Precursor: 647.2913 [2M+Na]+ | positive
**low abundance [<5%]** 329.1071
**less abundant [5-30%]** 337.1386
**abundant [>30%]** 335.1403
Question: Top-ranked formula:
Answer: C15H24N2O3S
Question: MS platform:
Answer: Bruker timsTOF Pro 2
Question: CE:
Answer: 20 eV
Question: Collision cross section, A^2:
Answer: 247.4
